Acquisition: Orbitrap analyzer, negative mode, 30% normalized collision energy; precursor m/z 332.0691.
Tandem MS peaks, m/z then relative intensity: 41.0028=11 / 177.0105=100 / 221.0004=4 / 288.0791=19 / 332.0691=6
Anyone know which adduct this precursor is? [M-H]-
Neutral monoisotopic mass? 333.0768
Neutral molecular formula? C17H16ClNO4
Peak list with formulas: 288.0791 C16H15ClNO2-, 177.0105 C10H6ClO-, 41.0028 C2HO-
Can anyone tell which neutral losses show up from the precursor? CO2 (carbon dioxide) to 288.0791
2D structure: O=C(O)C1CCCN(C(=O)c2ccc(-c3ccccc3Cl)o2)C1
